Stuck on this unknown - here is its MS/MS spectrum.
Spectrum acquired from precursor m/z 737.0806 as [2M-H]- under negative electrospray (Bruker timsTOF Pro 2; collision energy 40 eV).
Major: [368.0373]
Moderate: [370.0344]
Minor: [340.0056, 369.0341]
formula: C16H16ClNO5S
name: 3-(5-chloro-2-ethoxy-4-methylbenzenesulfonamido)benzoic acid
smiles: CCOc1cc(C)c(Cl)cc1S(=O)(=O)Nc1cccc(C(=O)O)c1
